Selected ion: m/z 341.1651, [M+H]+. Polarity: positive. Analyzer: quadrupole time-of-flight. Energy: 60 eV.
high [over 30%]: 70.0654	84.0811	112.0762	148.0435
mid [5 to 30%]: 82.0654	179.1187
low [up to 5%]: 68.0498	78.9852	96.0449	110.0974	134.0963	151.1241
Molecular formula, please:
C15H24N4O3S
Any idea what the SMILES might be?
Cc1cnn(CC2CCCN2C(=O)C2CCCN2S(C)(=O)=O)c1
Compound:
1-{[1-(1-methanesulfonylpyrrolidine-2-carbonyl)pyrrolidin-2-yl]methyl}-4-methyl-1H-pyrazole
